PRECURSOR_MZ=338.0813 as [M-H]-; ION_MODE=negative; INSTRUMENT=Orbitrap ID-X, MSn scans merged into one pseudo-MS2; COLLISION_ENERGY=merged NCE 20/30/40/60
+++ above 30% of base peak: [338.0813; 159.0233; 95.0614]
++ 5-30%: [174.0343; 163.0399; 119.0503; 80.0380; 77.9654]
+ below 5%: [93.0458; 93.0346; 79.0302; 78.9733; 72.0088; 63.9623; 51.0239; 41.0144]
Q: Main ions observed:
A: 159.0233 C5H7N2O2S-; 119.0503 C8H7O-; 95.0614 C5H7N2-
Q: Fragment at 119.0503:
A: C8H7O-
Q: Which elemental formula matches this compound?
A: C14H17N3O5S
Q: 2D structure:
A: Cc1c(S(=O)(=O)NC(Cc2ccc(O)cc2)C(=O)O)cnn1C
